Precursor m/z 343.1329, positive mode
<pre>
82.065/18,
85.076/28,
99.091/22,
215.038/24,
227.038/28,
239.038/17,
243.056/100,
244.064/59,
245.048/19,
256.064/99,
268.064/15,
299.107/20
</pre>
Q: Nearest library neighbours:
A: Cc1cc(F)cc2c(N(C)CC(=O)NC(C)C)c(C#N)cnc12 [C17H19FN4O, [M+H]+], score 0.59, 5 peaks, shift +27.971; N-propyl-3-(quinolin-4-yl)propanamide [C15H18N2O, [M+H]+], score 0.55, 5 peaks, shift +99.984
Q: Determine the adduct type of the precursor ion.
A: [M+H]+
Q: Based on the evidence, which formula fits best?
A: C18H19ClN4O
Q: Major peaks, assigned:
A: 299.107 C16H16ClN4+, 256.064 C14H11ClN3+, 244.064 C13H11ClN3+, 227.038 C13H8ClN2+, 215.038 C12H8ClN2+, 99.091 C5H11N2+, 85.076 C4H9N2+, 82.065 C5H8N+
Q: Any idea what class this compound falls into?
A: Organoheterocyclic compounds > Benzodiazepines > Dibenzodiazepines
Q: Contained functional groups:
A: aniline nitrogen; benzene ring; piperazine; aryl chloride
Q: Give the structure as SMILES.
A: C[N+]1([O-])CCN(C2=Nc3cc(Cl)ccc3Nc3ccccc32)CC1
Q: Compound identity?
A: Clozapine N-oxide
Q: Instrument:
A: Orbitrap ID-X
Q: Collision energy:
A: NCE 30%
